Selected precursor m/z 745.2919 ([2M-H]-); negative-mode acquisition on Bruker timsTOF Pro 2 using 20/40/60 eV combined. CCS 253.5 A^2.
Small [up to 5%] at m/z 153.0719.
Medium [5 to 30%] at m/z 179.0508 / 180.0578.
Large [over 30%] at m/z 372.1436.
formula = C21H21F2NO3
precursor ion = C42H41F4N2O6-
fragments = 180.0578 C13H8O-
rdbe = 11
groups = carboxylic acid, amide, benzene ring
smiles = c1ccc(C(=O)N(C)C2CCC(F)(F)CC2)c(-c2ccccc2C(=O)O)c1
